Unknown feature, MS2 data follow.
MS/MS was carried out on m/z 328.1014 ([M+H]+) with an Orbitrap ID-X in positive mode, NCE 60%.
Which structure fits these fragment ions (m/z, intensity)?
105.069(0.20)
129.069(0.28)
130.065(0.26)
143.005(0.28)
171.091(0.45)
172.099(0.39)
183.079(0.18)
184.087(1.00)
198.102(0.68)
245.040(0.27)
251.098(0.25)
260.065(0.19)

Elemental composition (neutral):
C18H15ClFN3
Structural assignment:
c1c(C)nn2c1-c1cc(C)ccc1NC2c1c(F)cccc1Cl
